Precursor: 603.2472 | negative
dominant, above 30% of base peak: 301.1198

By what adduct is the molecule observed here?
[2M-H]-
Formula:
C16H18N2O4
Instrument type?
Bruker timsTOF Pro 2
Energy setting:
20 eV
CCS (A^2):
235.6
